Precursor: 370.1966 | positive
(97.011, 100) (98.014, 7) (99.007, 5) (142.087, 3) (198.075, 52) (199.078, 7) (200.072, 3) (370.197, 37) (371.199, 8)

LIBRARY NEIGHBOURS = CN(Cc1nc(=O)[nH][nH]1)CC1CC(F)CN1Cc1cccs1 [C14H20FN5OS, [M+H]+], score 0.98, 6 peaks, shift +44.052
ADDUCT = [M+H]+
NEUTRAL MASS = 369.1886
FORMULA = C18H28FN3O2S
RDBE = 6
SMILES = CN(CC(O)CN1CCCC1=O)CC1CC(F)CN1Cc1cccs1
INSTRUMENT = Bruker timsTOF Pro 2
COLLISION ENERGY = 20/40/60 eV combined
CCS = 181.8
